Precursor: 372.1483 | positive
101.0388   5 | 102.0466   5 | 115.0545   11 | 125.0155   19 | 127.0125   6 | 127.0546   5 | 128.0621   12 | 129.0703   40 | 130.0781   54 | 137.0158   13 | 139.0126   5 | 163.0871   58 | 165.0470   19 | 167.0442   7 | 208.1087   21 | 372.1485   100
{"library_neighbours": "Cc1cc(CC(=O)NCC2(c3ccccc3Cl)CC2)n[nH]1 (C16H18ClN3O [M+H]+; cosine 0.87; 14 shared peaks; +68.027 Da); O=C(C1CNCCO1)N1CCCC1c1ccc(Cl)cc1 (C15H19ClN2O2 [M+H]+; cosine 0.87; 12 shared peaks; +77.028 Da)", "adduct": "[M+H]+", "formula": "C20H22ClN3O2", "fragments": "208.1087 C10H14N3O2+; 165.0470 C10H10Cl+; 163.0871 C9H11N2O+; 137.0158 C8H6Cl+; 130.0781 C10H10+; 129.0703 C10H9+; 128.0621 C10H8+; 125.0155 C7H6Cl+", "smiles": "O=C(NCC1(c2ccccc2Cl)CC1)c1cc(N2CCOCC2)ccn1", "instrument": "Bruker timsTOF Pro 2", "collision_energy": "20/40/60 eV combined", "ccs": "187.9"}
